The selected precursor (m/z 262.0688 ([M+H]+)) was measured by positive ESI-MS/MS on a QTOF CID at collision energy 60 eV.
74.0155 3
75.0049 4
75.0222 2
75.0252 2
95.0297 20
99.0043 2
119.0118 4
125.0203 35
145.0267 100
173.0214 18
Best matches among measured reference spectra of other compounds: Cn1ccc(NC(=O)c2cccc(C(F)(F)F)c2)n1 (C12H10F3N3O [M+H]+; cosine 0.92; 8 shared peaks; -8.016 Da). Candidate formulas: C7H16ClNO7 (0.0 ppm), C11H10F3NO3 (+0.9 ppm), C9H12F5NS (+1.8 ppm), C7H17FNO4PS (+5.9 ppm); 27 CHNOPSFCl formulas within 10 ppm. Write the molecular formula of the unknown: C11H10F3NO3. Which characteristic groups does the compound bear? carboxylic acid; amide; benzene ring; aryl fluoride. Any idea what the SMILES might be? FC(F)c1ccc(F)c(C(=O)NC(C)C(=O)O)c1.
